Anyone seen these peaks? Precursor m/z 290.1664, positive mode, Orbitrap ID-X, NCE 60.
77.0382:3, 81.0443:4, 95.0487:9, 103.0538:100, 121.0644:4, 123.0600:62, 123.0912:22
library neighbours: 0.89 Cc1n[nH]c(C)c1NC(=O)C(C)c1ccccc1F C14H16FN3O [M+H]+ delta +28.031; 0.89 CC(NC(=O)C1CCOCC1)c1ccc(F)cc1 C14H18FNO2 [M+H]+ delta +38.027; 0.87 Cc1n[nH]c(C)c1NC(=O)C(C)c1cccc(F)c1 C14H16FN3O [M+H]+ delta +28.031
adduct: [M+H]+
formula: C16H20FN3O
diagnostic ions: 77.0382 = phenyl
smiles: c1nn(CC(=O)NC(C)c2ccc(F)cc2)cc1C(C)C
